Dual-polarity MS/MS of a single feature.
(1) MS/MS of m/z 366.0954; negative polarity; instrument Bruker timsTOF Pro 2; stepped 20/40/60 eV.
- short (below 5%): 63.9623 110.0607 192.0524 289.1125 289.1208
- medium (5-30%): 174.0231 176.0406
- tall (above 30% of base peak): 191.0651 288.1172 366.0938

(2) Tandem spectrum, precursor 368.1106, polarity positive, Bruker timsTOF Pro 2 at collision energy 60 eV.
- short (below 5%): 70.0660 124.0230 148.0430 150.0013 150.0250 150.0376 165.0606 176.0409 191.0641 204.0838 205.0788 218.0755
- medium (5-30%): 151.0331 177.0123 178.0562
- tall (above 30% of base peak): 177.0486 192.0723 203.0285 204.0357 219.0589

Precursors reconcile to 367.1027 from 366.0954 as [M-H]-, 367.1033 from 368.1106 as [M+H]+.
Formula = C16H21N3O3S2
Fragments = from the [M+H]+ precursor, 219.0589 C11H11N2OS+, 204.0357 C10H8N2OS+, 203.0285 C10H7N2OS+, 192.0723 C10H12N2S+, 177.0486 C9H9N2S+
Smiles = CC(C)c1nc2ccc(NC(=O)C3CCCN3S(C)(=O)=O)cc2s1
